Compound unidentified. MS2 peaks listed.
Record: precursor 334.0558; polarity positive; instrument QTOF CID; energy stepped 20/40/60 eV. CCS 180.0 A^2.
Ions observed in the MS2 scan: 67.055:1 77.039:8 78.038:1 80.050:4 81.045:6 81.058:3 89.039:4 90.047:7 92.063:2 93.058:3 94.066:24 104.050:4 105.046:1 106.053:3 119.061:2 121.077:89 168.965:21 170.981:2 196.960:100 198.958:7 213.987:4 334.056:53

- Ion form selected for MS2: [M+H]+
- MolecularFormula: C15H16BrN3O
- Write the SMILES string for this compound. c1cc(C)c(Br)cc1C(=O)NC1CCc2[nH]ncc2C1
